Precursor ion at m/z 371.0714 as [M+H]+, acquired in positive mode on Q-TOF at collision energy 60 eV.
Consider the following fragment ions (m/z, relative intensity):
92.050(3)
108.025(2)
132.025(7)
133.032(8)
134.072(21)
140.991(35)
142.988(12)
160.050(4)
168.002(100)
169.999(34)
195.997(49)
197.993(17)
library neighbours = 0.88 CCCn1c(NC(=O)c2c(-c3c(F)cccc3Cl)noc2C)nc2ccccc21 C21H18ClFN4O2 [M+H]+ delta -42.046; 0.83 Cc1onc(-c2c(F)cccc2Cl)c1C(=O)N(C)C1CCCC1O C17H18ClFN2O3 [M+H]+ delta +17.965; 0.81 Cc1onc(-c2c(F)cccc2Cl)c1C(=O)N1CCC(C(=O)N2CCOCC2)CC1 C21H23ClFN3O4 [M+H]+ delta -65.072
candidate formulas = C10H10F4N6O5 (-2.0 ppm), C18H12ClFN4O2 (+2.3 ppm), C12H16F6O4S (-8.7 ppm); 174 CHNOPSFCl formulas within 10 ppm
formula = C18H12ClFN4O2
smiles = Cc1onc(-c2c(F)cccc2Cl)c1C(=O)Nc1nc2ccccc2[nH]1
